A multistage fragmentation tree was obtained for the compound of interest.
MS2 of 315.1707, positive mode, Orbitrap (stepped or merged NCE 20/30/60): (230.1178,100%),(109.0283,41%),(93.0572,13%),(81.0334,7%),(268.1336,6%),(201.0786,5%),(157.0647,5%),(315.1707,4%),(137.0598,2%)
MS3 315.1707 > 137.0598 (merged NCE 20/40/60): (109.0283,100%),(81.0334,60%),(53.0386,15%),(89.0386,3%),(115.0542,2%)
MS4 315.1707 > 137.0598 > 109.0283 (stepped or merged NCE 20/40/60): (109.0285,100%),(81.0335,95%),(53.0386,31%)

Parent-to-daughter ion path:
C18H23N2O3+ -(C10H14N2O)-> C8H9O2+ -(C2H4)-> C6H5O2+
1. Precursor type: [M+H]+
2. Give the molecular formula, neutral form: C18H22N2O3
3. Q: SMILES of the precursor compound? c1(Oc2ccc(NC(=O)C(C)CN)cc2)ccc(OCC)cc1
